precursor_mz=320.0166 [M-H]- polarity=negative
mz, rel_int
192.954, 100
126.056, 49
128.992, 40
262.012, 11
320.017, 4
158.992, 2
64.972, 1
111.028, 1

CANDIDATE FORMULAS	C12H13ClFNO4S (+0.3 ppm), C13H5F6NO2 (+4.5 ppm), C7H7F4N3O7 (+5.8 ppm); 83 CHNOPSFCl formulas within 10 ppm
FORMULA	C12H13ClFNO4S
RDBE	6
SMILES	O=C(O)CN(CC1CC1)S(=O)(=O)c1ccc(F)cc1Cl
NAME	2-[N-(cyclopropylmethyl)-2-chloro-4-fluorobenzenesulfonamido]acetic acid
INSTRUMENT	Bruker timsTOF Pro 2
COLLISION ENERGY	20/40/60 eV combined
CCS	165.8
